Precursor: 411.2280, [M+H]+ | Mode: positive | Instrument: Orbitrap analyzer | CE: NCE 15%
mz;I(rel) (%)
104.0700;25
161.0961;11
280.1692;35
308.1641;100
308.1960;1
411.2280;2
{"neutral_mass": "410.2206", "formula": "C24H30N2O4", "rdbe": "11", "smiles": "COC(=O)CCNC(=O)C(Cc1ccccc1)NC(=O)c1ccc(C(C)(C)C)cc1"}
